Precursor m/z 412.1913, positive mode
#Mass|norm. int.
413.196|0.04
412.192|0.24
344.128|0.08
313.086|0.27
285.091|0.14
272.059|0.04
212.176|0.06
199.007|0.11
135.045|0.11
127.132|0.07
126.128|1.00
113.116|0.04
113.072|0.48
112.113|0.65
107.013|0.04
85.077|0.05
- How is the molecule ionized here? [M+H]+
- Monoisotopic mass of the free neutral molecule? 411.1828
- From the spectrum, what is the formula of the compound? C19H29N3O5S
- Peak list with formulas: 313.086 C13H17N2O5S+; 285.091 C12H17N2O4S+; 126.128 C8H16N+; 113.072 C5H9N2O+; 112.113 C7H14N+
- Structure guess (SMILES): CNC(=O)CN(CCN(C)C1CCCC1)S(=O)(=O)c1cccc2c1OCCO2
- Identity: 2-(N-{2-[cyclopentyl(methyl)amino]ethyl}-2,3-dihydro-1,4-benzodioxine-5-sulfonamido)-N-methylacetamide
- Instrument: Bruker timsTOF Pro 2
- CE: 40 eV
- Collision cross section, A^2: 194.0
